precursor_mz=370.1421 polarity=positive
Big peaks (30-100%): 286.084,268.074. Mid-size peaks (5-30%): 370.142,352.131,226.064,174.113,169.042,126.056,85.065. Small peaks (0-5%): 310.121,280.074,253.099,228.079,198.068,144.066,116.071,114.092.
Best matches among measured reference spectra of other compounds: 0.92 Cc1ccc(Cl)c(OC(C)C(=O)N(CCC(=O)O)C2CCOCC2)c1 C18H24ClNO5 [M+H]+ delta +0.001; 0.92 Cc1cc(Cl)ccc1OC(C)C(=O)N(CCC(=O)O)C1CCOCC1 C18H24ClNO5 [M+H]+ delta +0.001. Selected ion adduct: [M+H]+. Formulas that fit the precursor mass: C17H24FN3OS2 (+0.9 ppm), C18H24ClNO5 (+1.4 ppm), C9H23ClF3N7OS (+6.2 ppm), C21H20FNO4 (-7.6 ppm); 86 CHNOPSFCl formulas within 10 ppm. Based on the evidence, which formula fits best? C18H24ClNO5. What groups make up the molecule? carboxylic acid; amide; benzene ring; aryl chloride. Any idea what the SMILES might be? O=C(C(C)Oc1ccc(Cl)c(C)c1)N(CCC(=O)O)C1CCOCC1. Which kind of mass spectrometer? Bruker timsTOF Pro 2. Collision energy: 20 eV. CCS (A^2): 186.7.
